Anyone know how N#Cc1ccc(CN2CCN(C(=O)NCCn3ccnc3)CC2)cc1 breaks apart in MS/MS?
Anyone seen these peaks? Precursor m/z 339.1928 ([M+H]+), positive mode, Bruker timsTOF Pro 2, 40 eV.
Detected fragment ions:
87.056:12% C3H7N2O+; 99.056:2% C4H7N2O+; 113.071:34% C5H9N2O+; 116.050:42% C8H6N+; 154.098:3% C7H12N3O+; 159.092:6% C10H11N2+; 185.108:12% C12H13N2+; 186.106:4%; 200.119:4% C12H14N3+; 228.114:5% C13H14N3O+; 271.156:100% C15H19N4O+
CCS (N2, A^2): 179.3
